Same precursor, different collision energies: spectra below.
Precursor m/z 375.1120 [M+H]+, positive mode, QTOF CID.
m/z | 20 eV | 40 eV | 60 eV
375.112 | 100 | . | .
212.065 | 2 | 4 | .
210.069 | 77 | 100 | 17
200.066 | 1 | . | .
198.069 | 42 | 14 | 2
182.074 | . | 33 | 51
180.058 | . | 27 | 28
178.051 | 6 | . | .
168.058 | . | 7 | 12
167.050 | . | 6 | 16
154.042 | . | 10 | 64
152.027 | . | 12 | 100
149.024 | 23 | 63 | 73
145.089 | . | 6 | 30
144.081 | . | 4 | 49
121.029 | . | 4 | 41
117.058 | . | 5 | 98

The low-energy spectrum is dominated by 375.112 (C19H20ClN2O4+), the high-energy spectrum by 152.027 (C8H7ClN+).
Question: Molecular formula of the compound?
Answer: C19H19ClN2O4
Question: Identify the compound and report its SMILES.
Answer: O=C(O)c1ccc(C(=O)NCc2cc(Cl)ccc2N2CCOCC2)cc1
